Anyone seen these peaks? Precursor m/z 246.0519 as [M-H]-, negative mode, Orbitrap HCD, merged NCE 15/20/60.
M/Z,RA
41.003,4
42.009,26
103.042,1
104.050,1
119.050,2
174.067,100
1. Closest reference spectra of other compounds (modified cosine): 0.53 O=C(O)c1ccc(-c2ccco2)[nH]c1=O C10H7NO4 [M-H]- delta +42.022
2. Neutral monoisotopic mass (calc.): 247.0593
3. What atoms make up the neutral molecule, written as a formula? C11H9N3O4
4. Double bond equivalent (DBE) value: 9
5. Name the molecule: HIV-1 Integrase Inhibitor
6. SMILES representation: [N-]=[N+]=NCc1cccc(C(O)=CC(=O)C(=O)O)c1
